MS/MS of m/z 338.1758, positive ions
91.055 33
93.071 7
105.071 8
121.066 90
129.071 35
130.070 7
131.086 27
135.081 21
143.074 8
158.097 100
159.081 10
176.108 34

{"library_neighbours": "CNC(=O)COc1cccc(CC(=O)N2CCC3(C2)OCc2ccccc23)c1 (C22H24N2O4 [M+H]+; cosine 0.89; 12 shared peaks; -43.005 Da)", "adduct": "[M+H]+", "neutral_mass": "337.1678", "candidate_formulas": "C21H23NO3 (+2.2 ppm), C13H24F5NO3 (+2.6 ppm), C11H21F2N7O3 (+3.4 ppm), C16H24ClN5O (+4.7 ppm), C10H23N7O6 (-7.3 ppm); 36 CHNOPSFCl formulas within 10 ppm", "formula": "C21H23NO3", "fragments": "176.108 C11H14NO+; 158.097 C11H12N+; 129.071 C10H9+; 121.066 C8H9O+; 91.055 C7H7+", "diagnostic_ions": "91.055 = benzyl/tropylium", "smiles": "COc1ccccc1CCC(=O)N1CCC2(C1)OCc1ccccc12", "instrument": "Bruker timsTOF Pro 2", "collision_energy": "40 eV", "ccs": "184.3"}
